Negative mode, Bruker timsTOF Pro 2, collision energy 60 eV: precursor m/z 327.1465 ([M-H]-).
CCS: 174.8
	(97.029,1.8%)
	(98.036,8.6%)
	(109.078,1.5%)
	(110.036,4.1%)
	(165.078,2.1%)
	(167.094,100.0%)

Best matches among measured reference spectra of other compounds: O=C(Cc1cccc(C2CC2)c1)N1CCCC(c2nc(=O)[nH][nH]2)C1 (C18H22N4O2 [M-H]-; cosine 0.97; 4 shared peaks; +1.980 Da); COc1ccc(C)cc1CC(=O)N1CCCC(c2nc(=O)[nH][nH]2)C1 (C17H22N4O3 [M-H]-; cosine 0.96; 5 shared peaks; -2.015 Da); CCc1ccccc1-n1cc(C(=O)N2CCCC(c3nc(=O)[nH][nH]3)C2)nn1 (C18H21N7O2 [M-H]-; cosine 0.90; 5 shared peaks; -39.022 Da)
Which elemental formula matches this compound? C17H20N4O3
DBE: 10
Putative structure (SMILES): O=C(Cc1ccc2c(c1)CCO2)N1CCCC(c2nc(=O)[nH][nH]2)C1
Structure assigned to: 5-{1-[2-(2,3-dihydro-1-benzofuran-5-yl)acetyl]piperidin-3-yl}-2,3-dihydro-1H-1,2,4-triazol-3-one
